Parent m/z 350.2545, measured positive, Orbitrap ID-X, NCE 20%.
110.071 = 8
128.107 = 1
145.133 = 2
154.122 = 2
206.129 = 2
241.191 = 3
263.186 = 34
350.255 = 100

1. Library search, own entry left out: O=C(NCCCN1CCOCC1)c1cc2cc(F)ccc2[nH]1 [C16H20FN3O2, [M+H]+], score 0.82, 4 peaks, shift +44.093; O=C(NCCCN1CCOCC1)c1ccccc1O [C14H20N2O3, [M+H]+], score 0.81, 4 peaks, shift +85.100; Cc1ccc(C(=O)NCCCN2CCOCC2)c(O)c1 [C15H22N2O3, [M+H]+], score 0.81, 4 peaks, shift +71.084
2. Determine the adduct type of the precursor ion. [M+H]+
3. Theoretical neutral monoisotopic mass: 349.2478
4. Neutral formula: C18H31N5O2
5. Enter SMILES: CC1Nc2ccnn2C(C)C1CCC(=O)NCC(C)N1CCOCC1
